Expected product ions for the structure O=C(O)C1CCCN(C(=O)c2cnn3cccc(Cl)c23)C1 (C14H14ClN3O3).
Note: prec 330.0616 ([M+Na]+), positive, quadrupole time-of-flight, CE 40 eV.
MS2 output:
pico 105.0716 intens. 52 / pico 136.0838 intens. 43 / pico 175.1131 intens. 31 / pico 178.9998 intens. 100 "C8H4ClN2O+"
CCS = 171.5
